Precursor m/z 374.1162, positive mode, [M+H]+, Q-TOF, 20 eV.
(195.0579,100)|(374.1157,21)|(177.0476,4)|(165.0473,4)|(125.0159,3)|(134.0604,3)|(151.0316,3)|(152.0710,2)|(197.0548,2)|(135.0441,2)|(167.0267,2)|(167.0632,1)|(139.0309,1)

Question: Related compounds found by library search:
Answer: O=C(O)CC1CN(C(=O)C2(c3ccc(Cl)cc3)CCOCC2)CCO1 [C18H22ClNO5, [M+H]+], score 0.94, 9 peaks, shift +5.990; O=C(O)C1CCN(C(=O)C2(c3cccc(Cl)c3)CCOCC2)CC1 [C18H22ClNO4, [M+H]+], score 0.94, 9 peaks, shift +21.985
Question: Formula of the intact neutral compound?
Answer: C20H20ClNO4
Question: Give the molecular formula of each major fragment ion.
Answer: 195.0579 C11H12ClO+; 177.0476 C11H10Cl+; 165.0473 C10H10Cl+; 134.0604 C8H8NO+; 125.0159 C7H6Cl+
Question: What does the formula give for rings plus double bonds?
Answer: 11
Question: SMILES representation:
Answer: O=C(O)c1ccc(CNC(=O)C2(c3ccc(Cl)cc3)CCOCC2)cc1
Question: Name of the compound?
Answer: 4-({[4-(4-chlorophenyl)oxan-4-yl]formamido}methyl)benzoic acid
